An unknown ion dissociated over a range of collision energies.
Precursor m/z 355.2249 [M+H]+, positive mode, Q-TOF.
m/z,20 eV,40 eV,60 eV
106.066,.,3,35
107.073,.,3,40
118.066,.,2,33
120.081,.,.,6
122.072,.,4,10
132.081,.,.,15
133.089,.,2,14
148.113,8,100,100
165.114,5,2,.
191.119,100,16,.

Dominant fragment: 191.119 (C11H15N2O+) at low energy, 148.113 (C10H14N+) at high energy.
Fragments	191.119 C11H15N2O+; 148.113 C10H14N+; 133.089 C9H11N+; 132.081 C9H10N+; 122.072 C6H8N3+; 107.073 C7H9N+; 106.066 C7H8N+
Formula	C19H26N6O
Smiles	Cc1cccnc1C(NC(=O)N1CCN(c2ncccn2)CC1)C(C)C
